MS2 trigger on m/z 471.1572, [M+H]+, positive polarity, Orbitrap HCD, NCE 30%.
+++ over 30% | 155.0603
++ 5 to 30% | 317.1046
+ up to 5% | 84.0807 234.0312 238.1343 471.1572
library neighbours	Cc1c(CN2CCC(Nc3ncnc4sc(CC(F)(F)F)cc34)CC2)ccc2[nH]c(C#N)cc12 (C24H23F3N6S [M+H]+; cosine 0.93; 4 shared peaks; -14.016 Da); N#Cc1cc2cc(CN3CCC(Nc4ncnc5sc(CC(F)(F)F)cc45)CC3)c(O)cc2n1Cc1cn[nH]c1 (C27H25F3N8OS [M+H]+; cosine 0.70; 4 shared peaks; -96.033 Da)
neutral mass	470.1501
formula	C23H21F3N6S
smiles	N#Cc1cc2cc(CN3CCC(Nc4ncnc5sc(CC(F)(F)F)cc45)CC3)ccc2[nH]1
